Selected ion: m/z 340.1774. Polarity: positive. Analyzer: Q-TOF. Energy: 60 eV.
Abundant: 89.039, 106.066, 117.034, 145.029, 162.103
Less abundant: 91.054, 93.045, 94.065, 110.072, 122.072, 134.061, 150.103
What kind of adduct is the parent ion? [M+H]+. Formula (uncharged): C18H21N5O2. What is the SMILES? NC(=O)c1ccc(CC(=O)NCc2nnc(C3CC3)n2C2CC2)cc1. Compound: 4-({[(4,5-dicyclopropyl-4H-1,2,4-triazol-3-yl)methyl]carbamoyl}methyl)benzamide.
